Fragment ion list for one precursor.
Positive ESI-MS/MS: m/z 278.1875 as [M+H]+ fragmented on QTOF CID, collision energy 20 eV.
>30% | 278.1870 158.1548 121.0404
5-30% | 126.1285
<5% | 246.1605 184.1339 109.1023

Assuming [M+H]+, subtracting the adduct gives 278.1875 - 1.0073 = 277.1802 Da for the neutral.
Tolerance 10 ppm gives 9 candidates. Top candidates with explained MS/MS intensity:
C12H24FN3O3 +0.2 ppm, 56%
C13H28NO3P -1.6 ppm, 56%
C15H23N3O2 +4.3 ppm, 99%
Preferred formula C15H23N3O2 -- +4.3 ppm, RDBE 6, strongest fragment support.
So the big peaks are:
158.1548 C9H20NO+, loss of C6H4N2O
126.1285 C8H16N+, loss of C7H8N2O2
121.0404 C6H5N2O+, loss of C9H19NO
Likely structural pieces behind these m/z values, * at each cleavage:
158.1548 *N1CCCC1(CCC)COC
126.1285 *CC1(CCC)CCCN1*
121.0404 *C(=O)Nc1cccnc1
Taken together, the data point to 2-(methoxymethyl)-2-propyl-N-(pyridin-3-yl)pyrrolidine-1-carboxamide (C15H23N3O2; CCCC1(COC)CCCN1C(=O)Nc1cccnc1).
